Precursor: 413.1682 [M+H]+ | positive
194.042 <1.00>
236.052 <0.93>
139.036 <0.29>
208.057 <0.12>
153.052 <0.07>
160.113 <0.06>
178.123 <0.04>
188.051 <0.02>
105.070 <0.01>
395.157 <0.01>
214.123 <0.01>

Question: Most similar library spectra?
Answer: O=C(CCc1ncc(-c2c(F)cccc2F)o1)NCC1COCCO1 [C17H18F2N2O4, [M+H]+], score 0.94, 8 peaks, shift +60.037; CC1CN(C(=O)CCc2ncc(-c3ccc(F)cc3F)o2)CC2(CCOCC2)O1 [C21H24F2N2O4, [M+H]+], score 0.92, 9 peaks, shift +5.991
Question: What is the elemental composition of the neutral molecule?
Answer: C23H22F2N2O3
Question: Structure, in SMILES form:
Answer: O=C(CCc1ncc(-c2c(F)cccc2F)o1)N1CC(C)OC(c2ccccc2)C1
Question: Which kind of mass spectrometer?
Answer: Bruker timsTOF Pro 2
Question: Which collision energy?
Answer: 40 eV
Question: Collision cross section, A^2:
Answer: 206.1
